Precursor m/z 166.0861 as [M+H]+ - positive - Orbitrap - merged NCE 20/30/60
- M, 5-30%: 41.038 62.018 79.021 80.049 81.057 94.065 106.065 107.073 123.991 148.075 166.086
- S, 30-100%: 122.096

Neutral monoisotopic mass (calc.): 165.0790. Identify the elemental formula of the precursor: C9H12NO2+. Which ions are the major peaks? 122.096 C8H12N+; 81.057 C5H7N+; 80.049 C5H6N+. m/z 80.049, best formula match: C5H6N+. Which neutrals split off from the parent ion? CO2 (carbon dioxide) to 122.096. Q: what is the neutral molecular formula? C9H11NO2. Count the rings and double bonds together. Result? 5. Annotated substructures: carboxylic acid. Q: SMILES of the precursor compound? Cc1c(C(=O)O)ccn1C1CC1.
